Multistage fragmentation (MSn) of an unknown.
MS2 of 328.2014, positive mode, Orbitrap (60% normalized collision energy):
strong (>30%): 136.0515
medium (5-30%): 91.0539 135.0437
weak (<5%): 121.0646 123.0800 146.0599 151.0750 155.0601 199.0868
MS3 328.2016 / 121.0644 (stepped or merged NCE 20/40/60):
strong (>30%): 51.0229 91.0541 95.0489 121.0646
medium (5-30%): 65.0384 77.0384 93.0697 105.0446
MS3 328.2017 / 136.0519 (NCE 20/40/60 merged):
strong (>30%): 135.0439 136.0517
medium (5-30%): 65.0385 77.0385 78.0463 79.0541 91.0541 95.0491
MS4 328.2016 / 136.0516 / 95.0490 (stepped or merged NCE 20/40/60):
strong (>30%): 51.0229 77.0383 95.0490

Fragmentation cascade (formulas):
C19H26N3O2+, minus C11H17N3O gives C8H9O+
C19H26N3O2+, minus C11H18N3 gives C8H8O2+, minus C2HO gives C6H7O+
Q: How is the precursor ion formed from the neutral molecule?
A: [M+H]+
Q: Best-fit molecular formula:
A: C19H25N3O2
Q: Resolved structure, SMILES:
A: COc1cccc(CN2CCN(Cc3cccnc3)CC2)c1OC
